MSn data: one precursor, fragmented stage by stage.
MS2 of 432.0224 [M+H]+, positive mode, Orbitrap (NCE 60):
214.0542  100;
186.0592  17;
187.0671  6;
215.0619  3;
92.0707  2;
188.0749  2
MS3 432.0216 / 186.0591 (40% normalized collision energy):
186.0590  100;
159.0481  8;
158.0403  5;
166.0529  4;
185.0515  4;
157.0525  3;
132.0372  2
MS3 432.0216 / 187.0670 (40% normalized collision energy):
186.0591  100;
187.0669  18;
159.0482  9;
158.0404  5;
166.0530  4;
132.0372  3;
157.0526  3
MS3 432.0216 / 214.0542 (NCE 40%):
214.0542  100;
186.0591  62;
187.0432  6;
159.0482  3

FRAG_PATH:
C15H16FIN3O3+, minus C4H9INO3 gives C11H7FN2+
C15H16FIN3O3+, minus C4H8INO3 gives C11H8FN2+
C15H16FIN3O3+, minus C3H9INO2 gives C12H7FN2O+
- So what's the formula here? C15H15FIN3O3
- Ontology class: Pyridines and derivatives / Pyridinecarboxylic acids and derivatives
- Propose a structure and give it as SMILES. O=C(NCC(O)CO)c1ccncc1Nc1ccc(I)cc1F
- Name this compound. Pimasertib
